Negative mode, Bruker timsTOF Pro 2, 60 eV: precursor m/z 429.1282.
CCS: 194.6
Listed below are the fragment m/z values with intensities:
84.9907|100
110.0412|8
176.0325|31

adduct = [M+HCOO]-
neutral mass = 384.1297
formula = C18H19F3N2O4
fragments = 176.0325 C7H5F3NO-; 84.9907 CF3O-
smiles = N(C(=O)NCCc1ccc(OC)c(OC)c1)c1ccc(OC(F)(F)F)cc1
